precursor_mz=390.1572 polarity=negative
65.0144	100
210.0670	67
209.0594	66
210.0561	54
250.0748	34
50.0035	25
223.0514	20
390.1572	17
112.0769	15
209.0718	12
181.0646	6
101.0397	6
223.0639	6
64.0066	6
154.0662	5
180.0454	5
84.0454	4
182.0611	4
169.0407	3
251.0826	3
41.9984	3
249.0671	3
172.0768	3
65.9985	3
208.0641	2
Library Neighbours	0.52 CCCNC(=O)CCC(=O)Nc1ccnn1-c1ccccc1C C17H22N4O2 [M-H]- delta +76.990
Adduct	[M-H]-
Neutral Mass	391.1644
Formula	C21H21N5O3
Fragments	223.0514 C13H7N2O2-; 210.0670 C12H8N3O-; 209.0594 C12H7N3O-; 112.0769 C6H10NO-; 50.0035 C3N-
Smiles	O=C(c1cc2nc(-c3ccccc3)cc(=O)n2[nH]1)N1CCN(C(=O)C2CC2)CC1
Name	2-(4-cyclopropanecarbonylpiperazine-1-carbonyl)-5-phenyl-4H,7H-pyrazolo[1,5-a]pyrimidin-7-one
Instrument	Orbitrap ID-X, MSn scans merged into one pseudo-MS2
Collision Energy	stepped or merged NCE 20/40/60
